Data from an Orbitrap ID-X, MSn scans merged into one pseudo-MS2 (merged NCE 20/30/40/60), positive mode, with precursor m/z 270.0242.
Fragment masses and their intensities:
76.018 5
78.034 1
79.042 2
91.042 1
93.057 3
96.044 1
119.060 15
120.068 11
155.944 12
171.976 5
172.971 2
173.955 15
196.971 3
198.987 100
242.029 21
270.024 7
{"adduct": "[M+H]+", "neutral_mass": "269.0164", "neutral_losses": "CO (carbon monoxide) to 242.029", "formula": "C10H12BrN3O", "groups": "lactam, pyridine, piperazine, aryl bromide", "smiles": "CC1C(=O)NCCN1c1ccc(Br)cn1"}
